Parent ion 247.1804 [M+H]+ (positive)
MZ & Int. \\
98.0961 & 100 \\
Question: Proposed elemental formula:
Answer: C15H22N2O
Question: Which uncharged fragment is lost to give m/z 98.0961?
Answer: C9H11NO
Question: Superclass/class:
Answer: Piperidinecarboxylic acids and derivatives
Question: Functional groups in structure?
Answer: amide, tertiary amine, benzene ring, piperidine
Question: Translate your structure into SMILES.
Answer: c1(NC(=O)C2CCCCN2C)c(C)cccc1C
Question: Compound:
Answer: mepivacaine
Question: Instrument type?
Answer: Orbitrap ID-X
Question: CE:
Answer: NCE 30
